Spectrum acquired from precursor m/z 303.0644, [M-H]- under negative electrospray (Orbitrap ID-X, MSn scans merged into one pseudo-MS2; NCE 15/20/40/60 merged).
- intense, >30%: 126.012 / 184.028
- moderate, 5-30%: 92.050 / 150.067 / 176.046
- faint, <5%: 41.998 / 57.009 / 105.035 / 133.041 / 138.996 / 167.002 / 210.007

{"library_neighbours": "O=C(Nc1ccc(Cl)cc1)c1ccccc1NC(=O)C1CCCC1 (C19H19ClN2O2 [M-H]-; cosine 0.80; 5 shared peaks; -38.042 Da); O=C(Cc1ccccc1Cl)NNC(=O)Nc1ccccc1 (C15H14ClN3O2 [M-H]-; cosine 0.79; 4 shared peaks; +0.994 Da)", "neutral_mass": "304.0727", "candidate_formulas": "C10H11F3N6S (-0.4 ppm), C8H14F2N2O8 (-0.5 ppm), C13H13N4O3P (-2.8 ppm), C14H13ClN4O2 (-3.4 ppm); 36 CHNOPSFCl formulas within 5 ppm", "formula": "C14H13ClN4O2", "precursor_ion": "C14H12ClN4O2-", "fragments": "184.028 C7H7ClN3O-, 126.012 C6H5ClN-, 92.050 C6H6N-", "diagnostic_ions": "41.998 = cyanate", "rdbe": "10", "smiles": "O=C(NNC(=O)Nc1ccc(Cl)cc1)Nc1ccccc1"}
